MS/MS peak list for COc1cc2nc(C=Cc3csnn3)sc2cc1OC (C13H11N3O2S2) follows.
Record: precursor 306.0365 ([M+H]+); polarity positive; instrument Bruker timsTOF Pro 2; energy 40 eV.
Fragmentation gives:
| m/z | rel. int. | ion |
|---|---|---|
| 125.0059 | 103 |  |
| 174.0386 | 127 | C10H8NS+ |
| 179.0033 | 71 | C8H5NO2S+ |
| 184.0194 | 64 |  |
| 189.0245 | 62 | C10H7NOS+ |
| 190.0313 | 192 | C10H8NOS+ |
| 202.0329 | 591 | C11H8NOS+ |
| 204.9986 | 164 |  |
| 205.0036 | 66 |  |
| 217.0004 | 59 |  |
| 218.0265 | 154 | C11H8NO2S+ |
| 230.0274 | 380 |  |
| 231.9884 | 88 |  |
| 232.9949 | 102 |  |
| 234.0059 | 354 |  |
| 234.0569 | 52 |  |
| 245.0476 | 124 |  |
| 259.9882 | 71 |  |
| 262.0006 | 999 |  |
| 263.9969 | 171 |  |
